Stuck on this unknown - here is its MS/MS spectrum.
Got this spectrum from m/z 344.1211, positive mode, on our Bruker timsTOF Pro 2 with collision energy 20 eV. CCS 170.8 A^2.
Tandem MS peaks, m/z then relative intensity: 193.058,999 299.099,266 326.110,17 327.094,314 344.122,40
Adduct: [M+H]+
Neutral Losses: H3N (ammonia) to 327.094, CH3NO (formamide (or NH3 + CO)) to 299.099
Formula: C18H15F2N3O2
Rdbe: 12
Smiles: NC(=O)Cc1cccc(OCc2ccn(-c3ccc(F)cc3F)n2)c1
